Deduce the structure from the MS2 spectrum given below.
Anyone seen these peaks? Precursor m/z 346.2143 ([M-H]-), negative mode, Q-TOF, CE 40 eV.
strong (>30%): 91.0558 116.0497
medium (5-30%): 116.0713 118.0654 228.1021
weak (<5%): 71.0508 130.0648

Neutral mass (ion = [M-H]-): 346.2143 + 1.0073 = 347.2216 Da.
Exam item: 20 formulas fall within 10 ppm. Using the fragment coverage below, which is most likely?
C19H29N3O3 +2.0 ppm, 100%
C17H26FN7 -5.2 ppm, 88%
C24H29NO -9.6 ppm, 84%
C15H25N9O +9.7 ppm, 100%
Spectrum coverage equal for C19H29N3O3 and C15H25N9O. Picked C19H29N3O3, +2.0 ppm, RDBE 7.
My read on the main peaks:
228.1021 C14H14NO2-, loss of C5H14N2O
130.0648 C9H8N-, loss of C10H20N2O3
118.0654 C8H8N-, loss of C11H20N2O3
116.0713 C5H10NO2-, loss of C14H18N2O
116.0497 C8H6N-, loss of C11H22N2O3
91.0558 C7H7-, loss of C12H21N3O3
71.0508 C4H7O-, loss of C15H21N3O2
Substructure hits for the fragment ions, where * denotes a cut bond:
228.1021 *C(=O)C(Cc1ccccc1)NC(=O)C(*)C(C)C
118.0654 *NC(*)Cc1ccccc1
116.0713 *NC(=O)C(O)C(C)C
116.0497 *NC(*)Cc1ccccc1
The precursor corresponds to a C19H29N3O3 species with structure c1cccc(CC(NC(=O)C(O)C(C)C)C(=O)N2CCN(C)CC2)c1.
